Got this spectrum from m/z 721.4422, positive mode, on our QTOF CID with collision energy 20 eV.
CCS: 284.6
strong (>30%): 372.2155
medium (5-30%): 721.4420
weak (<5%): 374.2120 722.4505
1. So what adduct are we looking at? [2M+Na]+
2. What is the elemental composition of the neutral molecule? C20H31NO4
3. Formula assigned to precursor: C40H62N2NaO8+
4. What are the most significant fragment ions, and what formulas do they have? 372.2155 C20H31NNaO4+
